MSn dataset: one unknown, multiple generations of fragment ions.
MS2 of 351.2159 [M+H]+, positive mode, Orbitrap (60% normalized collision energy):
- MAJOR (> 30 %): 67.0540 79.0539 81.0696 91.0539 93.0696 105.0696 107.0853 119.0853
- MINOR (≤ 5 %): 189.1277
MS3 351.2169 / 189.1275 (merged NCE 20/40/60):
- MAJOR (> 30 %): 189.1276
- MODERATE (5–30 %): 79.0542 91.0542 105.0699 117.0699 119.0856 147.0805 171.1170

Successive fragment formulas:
C20H31O5+, minus C7H14O4 gives C13H17O+
Formula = C20H30O5
Class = Fatty acids and conjugates
Smiles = CCC=CCC1=C(CCCCC(CCC(=O)O)OC(C)=O)CCC1=O
Name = 4-acetyloxy-8-(3-oxo-2-pent-2-enylcyclopenten-1-yl)octanoic acid
